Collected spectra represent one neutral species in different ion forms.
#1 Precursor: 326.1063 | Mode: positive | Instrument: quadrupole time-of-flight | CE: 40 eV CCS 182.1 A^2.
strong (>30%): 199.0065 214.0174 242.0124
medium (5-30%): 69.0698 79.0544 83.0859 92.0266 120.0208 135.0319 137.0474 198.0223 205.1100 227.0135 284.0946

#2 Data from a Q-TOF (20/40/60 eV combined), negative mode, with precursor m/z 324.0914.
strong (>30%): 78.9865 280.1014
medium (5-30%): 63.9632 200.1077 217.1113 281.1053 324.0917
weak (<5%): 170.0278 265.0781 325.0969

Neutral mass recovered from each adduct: 325.0990 from 326.1063 as [M+H]+; 325.0987 from 324.0914 as [M-H]-.
Neutral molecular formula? C15H19NO5S. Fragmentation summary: from the [M+H]+ precursor, 284.0946 C13H18NO4S+, 242.0124 C9H8NO5S+, 214.0174 C8H8NO4S+, 199.0065 C8H7O4S+, 137.0474 C7H7NO2+. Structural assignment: CC(CC(=O)Nc1cc(C(=O)O)cc(S(C)(=O)=O)c1)C1CC1. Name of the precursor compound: 3-(3-cyclopropylbutanamido)-5-methanesulfonylbenzoic acid.
